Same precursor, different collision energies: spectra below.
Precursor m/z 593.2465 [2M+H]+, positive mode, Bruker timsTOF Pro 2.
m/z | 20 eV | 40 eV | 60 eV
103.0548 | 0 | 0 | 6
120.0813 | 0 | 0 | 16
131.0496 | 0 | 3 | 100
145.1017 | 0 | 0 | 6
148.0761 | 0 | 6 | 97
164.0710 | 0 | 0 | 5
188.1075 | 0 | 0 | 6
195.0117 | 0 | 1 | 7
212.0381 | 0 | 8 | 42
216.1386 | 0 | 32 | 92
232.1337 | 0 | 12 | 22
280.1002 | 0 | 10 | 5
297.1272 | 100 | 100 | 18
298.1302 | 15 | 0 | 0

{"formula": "C14H20N2O3S", "smiles": "Cc1cc(C)c(S(N)(=O)=O)cc1C(=O)NCC1CCC1"}
